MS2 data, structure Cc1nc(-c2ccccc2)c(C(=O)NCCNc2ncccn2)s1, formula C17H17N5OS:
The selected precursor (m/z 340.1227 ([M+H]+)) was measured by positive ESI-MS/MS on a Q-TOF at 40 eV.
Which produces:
[
89.039 | 3
122.072 | 5 = C6H8N3+
133.011 | 87
161.006 | 6
174.038 | 16 = C10H8NS+
201.049 | 6 = C11H9N2S+
202.033 | 100 = C11H8NOS+
204.030 | 6
245.075 | 6 = C13H13N2OS+
]
